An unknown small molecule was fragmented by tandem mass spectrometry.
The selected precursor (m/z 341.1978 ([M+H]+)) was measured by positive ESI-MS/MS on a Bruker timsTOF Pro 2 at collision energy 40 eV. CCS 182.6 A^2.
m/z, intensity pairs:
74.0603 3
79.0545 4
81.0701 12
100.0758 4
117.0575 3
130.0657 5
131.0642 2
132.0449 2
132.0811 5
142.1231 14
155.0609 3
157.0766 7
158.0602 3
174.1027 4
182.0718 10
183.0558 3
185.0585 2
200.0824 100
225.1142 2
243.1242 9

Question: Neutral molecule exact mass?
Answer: 340.1899
Question: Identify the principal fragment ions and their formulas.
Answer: 243.1242 C13H15N4O+, 200.0824 C11H10N3O+, 182.0718 C11H8N3+, 142.1231 C8H16NO+, 81.0701 C6H9+
Question: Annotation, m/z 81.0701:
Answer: C6H9+
Question: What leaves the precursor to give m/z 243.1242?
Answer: C6H10O
Question: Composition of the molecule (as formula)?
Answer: C19H24N4O2
Question: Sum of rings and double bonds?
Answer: 10
Question: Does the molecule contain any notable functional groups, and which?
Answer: urea, benzene ring, morpholine, pyrazole
Question: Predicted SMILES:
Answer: Cn1cc(-c2ccccc2)c(NC(=O)N2CCOCC2C2CCC2)n1
